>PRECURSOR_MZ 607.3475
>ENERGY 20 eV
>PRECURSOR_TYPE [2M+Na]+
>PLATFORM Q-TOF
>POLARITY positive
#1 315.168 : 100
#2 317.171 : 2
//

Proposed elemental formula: C16H24N2O3
Major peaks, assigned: 315.168 C16H24N2NaO3+
